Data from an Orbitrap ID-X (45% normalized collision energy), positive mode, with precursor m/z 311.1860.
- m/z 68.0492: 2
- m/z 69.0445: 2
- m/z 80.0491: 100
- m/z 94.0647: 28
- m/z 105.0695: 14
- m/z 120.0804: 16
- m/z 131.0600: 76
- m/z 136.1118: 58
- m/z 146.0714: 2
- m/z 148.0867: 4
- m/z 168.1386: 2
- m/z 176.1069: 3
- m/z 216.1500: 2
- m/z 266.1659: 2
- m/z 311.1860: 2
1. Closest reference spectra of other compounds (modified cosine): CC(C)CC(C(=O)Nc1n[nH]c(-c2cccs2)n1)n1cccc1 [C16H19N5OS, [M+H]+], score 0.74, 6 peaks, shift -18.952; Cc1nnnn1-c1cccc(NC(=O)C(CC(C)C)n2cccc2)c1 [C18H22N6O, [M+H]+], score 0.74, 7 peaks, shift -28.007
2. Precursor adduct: [M+H]+
3. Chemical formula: C18H22N4O
4. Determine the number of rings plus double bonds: 10
5. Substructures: amide; benzene ring; imidazole
6. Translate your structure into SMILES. CC(C)CC(C(=O)NCc1nc2ccccc2[nH]1)n1cccc1
7. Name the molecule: N-(1H-benzimidazol-2-ylmethyl)-4-methyl-2-(1H-pyrrol-1-yl)pentanamide
